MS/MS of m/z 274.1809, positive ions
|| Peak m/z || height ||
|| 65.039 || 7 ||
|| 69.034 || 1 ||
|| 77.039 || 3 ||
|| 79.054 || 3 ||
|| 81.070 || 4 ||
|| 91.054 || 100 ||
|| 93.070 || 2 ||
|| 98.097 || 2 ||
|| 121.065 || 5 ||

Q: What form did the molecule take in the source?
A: [M+H]+
Q: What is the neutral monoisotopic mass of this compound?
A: 273.1729
Q: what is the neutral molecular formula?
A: C17H23NO2
Q: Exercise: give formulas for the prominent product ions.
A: 121.065 C8H9O+, 91.054 C7H7+, 81.070 C6H9+, 77.039 C6H5+, 65.039 C5H5+
Q: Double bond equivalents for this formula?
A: 7
Q: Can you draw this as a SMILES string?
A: COc1ccccc1C1(CNC(=O)C2CC2)CCCC1
Q: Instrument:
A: Bruker timsTOF Pro 2
Q: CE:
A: 60 eV
Q: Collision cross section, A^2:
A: 161.4
